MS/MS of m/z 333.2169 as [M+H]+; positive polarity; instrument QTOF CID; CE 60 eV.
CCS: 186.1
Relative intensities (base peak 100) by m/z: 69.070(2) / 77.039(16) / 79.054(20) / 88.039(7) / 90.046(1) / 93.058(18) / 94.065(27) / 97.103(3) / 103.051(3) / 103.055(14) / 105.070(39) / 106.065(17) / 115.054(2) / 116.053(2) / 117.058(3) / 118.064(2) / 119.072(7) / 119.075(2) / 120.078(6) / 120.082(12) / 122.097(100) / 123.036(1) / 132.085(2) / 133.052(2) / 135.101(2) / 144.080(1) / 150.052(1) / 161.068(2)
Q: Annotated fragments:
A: 122.097 C8H12N+, 106.065 C7H8N+, 105.070 C8H9+, 103.055 C8H7+, 94.065 C6H8N+, 93.058 C6H7N+, 79.054 C6H7+, 77.039 C6H5+
Q: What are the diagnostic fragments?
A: 77.039 = phenyl
Q: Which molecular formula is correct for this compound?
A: C19H28N2O3
Q: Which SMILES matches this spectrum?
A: CCc1ccccc1NC(=O)CNC(=O)COC1CCCCC1C
Q: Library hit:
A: N-{[(2-ethylphenyl)carbamoyl]methyl}-2-[(2-methylcyclohexyl)oxy]acetamide
